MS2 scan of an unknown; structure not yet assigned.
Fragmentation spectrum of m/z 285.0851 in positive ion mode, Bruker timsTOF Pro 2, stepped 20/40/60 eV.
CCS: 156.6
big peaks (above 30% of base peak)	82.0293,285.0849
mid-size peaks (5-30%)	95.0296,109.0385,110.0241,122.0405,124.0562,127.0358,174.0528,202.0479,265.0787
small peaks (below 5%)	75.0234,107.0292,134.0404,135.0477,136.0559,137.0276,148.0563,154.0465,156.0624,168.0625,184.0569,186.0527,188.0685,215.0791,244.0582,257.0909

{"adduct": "[M+H]+", "neutral_mass": "284.0773", "precursor_ion": "C13H12F3N2O2+", "formula": "C13H11F3N2O2", "rdbe": "8", "groups": "amide, benzene ring, aryl fluoride", "smiles": "Cc1cc(C(=O)N(CC(F)F)c2ccc(F)cc2)on1", "name": "N-(2,2-difluoroethyl)-N-(4-fluorophenyl)-3-methyl-1,2-oxazole-5-carboxamide"}
